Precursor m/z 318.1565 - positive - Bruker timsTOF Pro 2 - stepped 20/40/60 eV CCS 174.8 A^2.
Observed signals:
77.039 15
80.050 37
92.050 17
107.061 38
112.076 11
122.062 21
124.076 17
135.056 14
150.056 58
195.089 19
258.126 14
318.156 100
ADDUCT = [M+H]+
NEUTRAL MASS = 317.1488
PRECURSOR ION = C15H20N5O3+
FRAGMENTS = 195.089 C8H11N4O2+, 150.056 C8H8NO2+, 122.062 C7H8NO+, 107.061 C6H7N2+, 80.050 C5H6N+
FORMULA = C15H19N5O3
RDBE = 9
GROUPS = amide; methoxy; pyrrolidine
SMILES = COC1CN(C(=O)c2noc3c2CCCC3)CC1c1c[nH]nn1
